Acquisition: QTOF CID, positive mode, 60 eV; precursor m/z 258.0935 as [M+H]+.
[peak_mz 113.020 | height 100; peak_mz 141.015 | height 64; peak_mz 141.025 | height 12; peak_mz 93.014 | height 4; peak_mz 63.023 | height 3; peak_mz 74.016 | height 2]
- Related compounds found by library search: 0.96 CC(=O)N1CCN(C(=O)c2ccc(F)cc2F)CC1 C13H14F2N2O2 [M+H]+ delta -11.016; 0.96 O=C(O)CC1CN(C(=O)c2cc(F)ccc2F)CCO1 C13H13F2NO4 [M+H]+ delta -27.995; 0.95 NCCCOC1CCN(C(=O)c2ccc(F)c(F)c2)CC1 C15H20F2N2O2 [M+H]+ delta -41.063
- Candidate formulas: C9H18Cl2FN3 (+0.2 ppm), C12H13F2NO3 (-0.5 ppm), C8H12FN7S (+1.3 ppm), C15H12FNO2 (+4.0 ppm), C8H20NO4PS (+4.5 ppm); 19 CHNOPSFCl formulas within 10 ppm
- MolecularFormula: C12H13F2NO3
- Which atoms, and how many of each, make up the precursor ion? C12H14F2NO3+
- Substructures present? carboxylic acid, amide, benzene ring, aryl fluoride
- Inferred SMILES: CC(C)C(NC(=O)c1c(F)cccc1F)C(=O)O
